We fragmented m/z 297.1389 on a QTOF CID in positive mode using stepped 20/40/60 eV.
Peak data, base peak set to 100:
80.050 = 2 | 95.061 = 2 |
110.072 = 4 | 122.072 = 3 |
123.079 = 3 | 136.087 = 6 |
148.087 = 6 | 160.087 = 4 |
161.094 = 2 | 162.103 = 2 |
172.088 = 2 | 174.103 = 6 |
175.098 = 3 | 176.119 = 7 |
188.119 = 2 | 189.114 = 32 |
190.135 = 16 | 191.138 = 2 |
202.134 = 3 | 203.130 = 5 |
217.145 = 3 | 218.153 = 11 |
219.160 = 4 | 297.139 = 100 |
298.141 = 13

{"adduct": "[M+H]+", "neutral_mass": "296.1307", "precursor_ion": "C13H21N4O2S+", "fragments": "218.153 C12H18N4+, 203.130 C11H15N4+, 190.135 C11H16N3+, 189.114 C10H13N4+, 176.119 C10H14N3+, 174.103 C10H12N3+, 148.087 C8H10N3+, 136.087 C7H10N3+", "formula": "C13H20N4O2S", "rdbe": "6", "groups": "sulfonamide; pyrrolidine", "smiles": "CS(=O)(=O)N1CC(c2nc(C3CC3)n[nH]2)C(C2CC2)C1"}
